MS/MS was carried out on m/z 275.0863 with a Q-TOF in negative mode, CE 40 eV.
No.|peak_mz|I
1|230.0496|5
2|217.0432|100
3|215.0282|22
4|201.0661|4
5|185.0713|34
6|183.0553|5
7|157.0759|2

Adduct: [M-H]-
Precursor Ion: C14H15N2O2S-
Fragments: 217.0432 C11H9N2OS-; 215.0282 C11H7N2OS-; 185.0713 C11H9N2O-
Formula: C14H16N2O2S
Rdbe: 8
Smiles: Cc1c(-c2ccccc2)[nH]c(SCCCO)nc1=O
Name: 2-[(3-hydroxypropyl)sulfanyl]-5-methyl-6-phenyl-1,4-dihydropyrimidin-4-one
